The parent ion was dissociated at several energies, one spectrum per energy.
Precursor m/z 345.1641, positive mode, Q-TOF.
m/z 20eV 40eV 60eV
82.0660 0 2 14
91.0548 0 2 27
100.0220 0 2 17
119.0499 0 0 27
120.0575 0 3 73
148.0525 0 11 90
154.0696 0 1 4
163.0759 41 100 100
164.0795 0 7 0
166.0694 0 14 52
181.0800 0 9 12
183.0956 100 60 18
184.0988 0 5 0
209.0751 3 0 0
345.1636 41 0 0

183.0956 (C9H15N2S+) rules the low-energy spectrum, and 163.0759 (C10H11O2+) rules the high-energy one.
1. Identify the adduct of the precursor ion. [M+H]+
2. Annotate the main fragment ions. 183.0956 C9H15N2S+, 181.0800 C9H13N2S+, 166.0694 C9H12NS+, 163.0759 C10H11O2+, 148.0525 C9H8O2+, 120.0575 C8H8O+, 119.0499 C8H7O+, 100.0220 C4H6NS+
3. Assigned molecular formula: C19H24N2O2S
4. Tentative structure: Cc1cnc(C2CCN(C(=O)c3ccc(C(C)C)cc3O)CC2)s1
